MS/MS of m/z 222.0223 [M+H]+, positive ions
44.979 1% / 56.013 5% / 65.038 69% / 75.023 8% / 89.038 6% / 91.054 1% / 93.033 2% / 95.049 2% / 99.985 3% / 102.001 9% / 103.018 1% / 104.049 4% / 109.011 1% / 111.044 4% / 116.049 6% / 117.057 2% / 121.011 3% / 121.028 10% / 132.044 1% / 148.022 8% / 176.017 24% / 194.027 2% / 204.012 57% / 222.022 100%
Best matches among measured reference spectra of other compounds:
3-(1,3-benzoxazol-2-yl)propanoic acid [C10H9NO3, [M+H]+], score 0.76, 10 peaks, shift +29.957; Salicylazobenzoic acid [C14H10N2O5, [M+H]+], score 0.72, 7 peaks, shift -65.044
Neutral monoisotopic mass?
221.0147
Based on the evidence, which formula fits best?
C10H7NO3S
State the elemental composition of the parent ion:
C10H8NO3S+
Main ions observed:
204.012 C10H6NO2S+; 176.017 C9H6NOS+; 121.028 C7H5O2+; 102.001 C3H4NOS+; 65.038 C5H5+
Connectivity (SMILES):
O=C(O)c1cccc(Oc2nccs2)c1
Which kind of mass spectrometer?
Orbitrap ID-X
Energy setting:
merged NCE 20/30/45/60
